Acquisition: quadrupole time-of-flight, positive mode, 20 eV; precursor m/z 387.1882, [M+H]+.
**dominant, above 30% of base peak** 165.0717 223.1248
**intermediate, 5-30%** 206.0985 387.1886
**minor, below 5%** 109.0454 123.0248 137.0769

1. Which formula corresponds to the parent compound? C22H24F2N2O2
2. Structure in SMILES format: c1cccc(F)c1C(=O)N1CCC(NC2CCCOc3ccc(F)cc32)CC1
